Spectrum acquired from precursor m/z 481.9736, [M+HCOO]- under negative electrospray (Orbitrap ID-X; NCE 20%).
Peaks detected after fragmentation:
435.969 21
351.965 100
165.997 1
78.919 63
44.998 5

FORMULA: C18H16BrNO3S2
FRAGMENTS: 435.969 C18H15BrNO3S2-; 351.965 C14H11BrNO3S-; 78.919 Br-
DIAGNOSTIC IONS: 78.919 = bromide
SMILES: COc1ccc(Br)c(C(=O)NCC(O)(c2ccsc2)c2cccs2)c1
